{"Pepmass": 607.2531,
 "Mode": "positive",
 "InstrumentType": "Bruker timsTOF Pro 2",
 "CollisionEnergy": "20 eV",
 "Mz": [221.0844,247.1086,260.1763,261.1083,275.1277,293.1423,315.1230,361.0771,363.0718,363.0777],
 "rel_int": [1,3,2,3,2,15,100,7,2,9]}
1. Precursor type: [2M+Na]+
2. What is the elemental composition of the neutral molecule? C17H16N4O
3. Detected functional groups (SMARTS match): amide, nitrile, benzene ring
4. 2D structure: c1c(C#N)cccc1C1(NC(=O)CCc2cnccn2)CC1
